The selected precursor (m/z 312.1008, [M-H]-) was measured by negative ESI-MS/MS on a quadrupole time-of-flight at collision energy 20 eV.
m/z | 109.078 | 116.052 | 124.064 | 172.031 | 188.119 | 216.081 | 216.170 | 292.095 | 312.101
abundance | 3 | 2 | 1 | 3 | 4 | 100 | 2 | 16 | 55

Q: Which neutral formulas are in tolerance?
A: C11H18F3N3O2S (+2.9 ppm), C16H16ClN5 (-4.3 ppm), C10H20FN3O5S (-8.6 ppm); 42 CHNOPSFCl formulas within 10 ppm
Q: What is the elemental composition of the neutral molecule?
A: C11H18F3N3O2S
Q: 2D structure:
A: CCN(CCC(F)(F)F)S(=O)(=O)c1c[nH]c(C(C)C)n1
